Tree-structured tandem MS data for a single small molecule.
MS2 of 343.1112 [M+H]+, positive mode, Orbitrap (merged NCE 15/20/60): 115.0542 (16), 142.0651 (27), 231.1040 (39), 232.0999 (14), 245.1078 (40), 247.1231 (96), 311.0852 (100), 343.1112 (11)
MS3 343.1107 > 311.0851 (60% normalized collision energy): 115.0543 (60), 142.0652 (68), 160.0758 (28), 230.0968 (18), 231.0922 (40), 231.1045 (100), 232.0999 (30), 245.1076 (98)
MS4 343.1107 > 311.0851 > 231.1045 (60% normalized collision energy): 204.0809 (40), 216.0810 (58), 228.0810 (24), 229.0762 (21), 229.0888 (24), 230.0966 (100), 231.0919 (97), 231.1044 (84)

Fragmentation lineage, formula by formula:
C18H19N2O3S+ -(CH4O)-> C17H15N2O2S+
1. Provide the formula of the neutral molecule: C18H18N2O3S
2. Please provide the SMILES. COCc1ccccc1NS(=O)(=O)c1cccc2cc(C)cnc12
